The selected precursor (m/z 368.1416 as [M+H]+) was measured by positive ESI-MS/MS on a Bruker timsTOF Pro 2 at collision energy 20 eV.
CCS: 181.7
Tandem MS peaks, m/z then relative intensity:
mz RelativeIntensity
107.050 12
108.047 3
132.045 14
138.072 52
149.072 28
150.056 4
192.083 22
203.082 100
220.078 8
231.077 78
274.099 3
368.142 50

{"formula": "C20H18FN3O3", "groups": "lactam; benzene ring; aryl fluoride", "smiles": "Cc1cc(N2CC(c3nc(COc4ccccc4)no3)CC2=O)ccc1F"}
